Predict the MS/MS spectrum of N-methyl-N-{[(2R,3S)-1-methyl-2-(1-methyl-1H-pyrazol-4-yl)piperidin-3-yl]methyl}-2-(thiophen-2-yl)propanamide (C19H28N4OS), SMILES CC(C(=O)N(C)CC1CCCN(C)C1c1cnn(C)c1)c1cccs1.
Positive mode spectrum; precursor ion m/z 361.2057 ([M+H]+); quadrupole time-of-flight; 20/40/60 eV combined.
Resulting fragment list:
# m/e	Intensity	assignment
192.1504	999	C11H18N3+
361.2059	770	C19H29N4OS+
135.0923	546	C8H11N2+
95.0606	452	C5H7N2+
110.0969	224	C7H12N+
111.0266	203	C6H7S+
149.1079	104	C9H13N2+
161.1083	98	C10H13N2+
108.0814	83	C7H10N+
94.0653	64	C6H8N+
120.0683	45	C7H8N2+
96.0808	39	C6H10N+
107.0727	32	C7H9N+
119.0608	31	C7H7N2+
77.0385	30	C6H5+
106.0651	29	C7H8N+
Ion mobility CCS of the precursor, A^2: 185.1
